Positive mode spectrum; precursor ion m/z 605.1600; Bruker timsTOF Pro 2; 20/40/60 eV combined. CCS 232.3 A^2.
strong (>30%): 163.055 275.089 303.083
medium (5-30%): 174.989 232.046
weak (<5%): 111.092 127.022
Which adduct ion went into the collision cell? [2M+H]+. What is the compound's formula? C12H18N2O3S2. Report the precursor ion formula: C24H37N4O6S4+. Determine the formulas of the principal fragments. 303.083 C12H19N2O3S2+, 232.046 C9H14NO2S2+, 174.989 C6H7O2S2+. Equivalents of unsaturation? 5. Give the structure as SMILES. Cc1cc(C)c(S(=O)(=O)N2CCCNC(=O)C2C)s1.
